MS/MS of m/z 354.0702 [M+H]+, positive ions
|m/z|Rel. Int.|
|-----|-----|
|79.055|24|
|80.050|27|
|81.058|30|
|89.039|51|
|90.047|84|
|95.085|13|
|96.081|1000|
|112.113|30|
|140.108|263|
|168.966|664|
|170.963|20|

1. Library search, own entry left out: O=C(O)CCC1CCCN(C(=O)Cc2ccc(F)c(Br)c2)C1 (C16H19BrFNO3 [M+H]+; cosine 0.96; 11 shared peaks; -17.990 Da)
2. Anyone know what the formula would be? C16H20BrNO3
3. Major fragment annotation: 168.966 C7H6Br+, 140.108 C8H14NO+, 96.081 C6H10N+, 90.047 C7H6+, 89.039 C7H5+
4. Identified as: 3-{1-[2-(3-bromophenyl)acetyl]piperidin-3-yl}propanoic acid
5. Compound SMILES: c1cc(Br)cc(CC(=O)N2CCCC(CCC(=O)O)C2)c1
6. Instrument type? Bruker timsTOF Pro 2
7. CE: 60 eV
8. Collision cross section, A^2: 169.9
